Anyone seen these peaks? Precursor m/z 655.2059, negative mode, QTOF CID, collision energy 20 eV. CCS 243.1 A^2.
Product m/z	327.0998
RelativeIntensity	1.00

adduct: [2M-H]-
formula: C17H16N2O5
precursor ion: C34H31N4O10-
fragments: 327.0998 C17H15N2O5-
rdbe: 11
